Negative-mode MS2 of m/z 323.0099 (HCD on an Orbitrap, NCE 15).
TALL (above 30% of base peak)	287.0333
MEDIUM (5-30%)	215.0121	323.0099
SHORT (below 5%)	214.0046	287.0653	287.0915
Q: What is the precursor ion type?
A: [M-H]-
Q: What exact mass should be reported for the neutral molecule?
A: 324.0181
Q: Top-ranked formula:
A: C13H10Cl2N4O2
Q: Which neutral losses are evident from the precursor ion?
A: ClH (hydrogen chloride) to 287.0333
Q: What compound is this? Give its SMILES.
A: CCOC(=O)c1nn(-c2ccc(Cl)cc2Cl)c(N)c1C#N
